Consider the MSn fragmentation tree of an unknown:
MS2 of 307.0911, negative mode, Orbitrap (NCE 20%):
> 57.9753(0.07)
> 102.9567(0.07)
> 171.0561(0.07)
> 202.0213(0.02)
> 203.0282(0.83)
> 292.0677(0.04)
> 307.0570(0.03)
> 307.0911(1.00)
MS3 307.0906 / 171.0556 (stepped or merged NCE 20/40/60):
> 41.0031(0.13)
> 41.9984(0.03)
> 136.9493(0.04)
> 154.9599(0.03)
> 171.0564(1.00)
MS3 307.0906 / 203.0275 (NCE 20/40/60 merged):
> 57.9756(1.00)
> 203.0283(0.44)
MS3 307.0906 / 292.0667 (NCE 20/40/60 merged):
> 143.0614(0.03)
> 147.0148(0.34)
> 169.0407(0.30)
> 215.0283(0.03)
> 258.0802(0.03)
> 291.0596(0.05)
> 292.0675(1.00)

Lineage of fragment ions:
C18H15N2OS-, minus C8H8S gives C10H7N2O-
C18H15N2OS-, minus C8H8 gives C10H7N2OS-
C18H15N2OS-, minus CH3 gives C17H12N2OS-
How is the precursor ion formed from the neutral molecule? [M-H]-. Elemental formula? C18H16N2OS. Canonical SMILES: CC(Sc1nc(=O)cc(-c2ccccc2)[nH]1)c1ccccc1.
